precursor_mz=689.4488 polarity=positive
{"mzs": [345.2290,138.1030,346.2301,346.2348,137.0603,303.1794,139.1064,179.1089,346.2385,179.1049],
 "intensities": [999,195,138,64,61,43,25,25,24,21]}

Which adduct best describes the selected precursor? [2M+H]+. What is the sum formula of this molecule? C19H28N4O2. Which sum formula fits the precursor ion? C38H57N8O4+. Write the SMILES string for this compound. COc1cccc(CNCc2nnc3n2CCCCC3)c1OC(C)C. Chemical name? {[3-methoxy-2-(propan-2-yloxy)phenyl]methyl}({5H,6H,7H,8H,9H-[1,2,4]triazolo[4,3-a]azepin-3-yl}methyl)amine. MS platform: Bruker timsTOF Pro 2. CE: 40 eV. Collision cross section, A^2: 262.0.
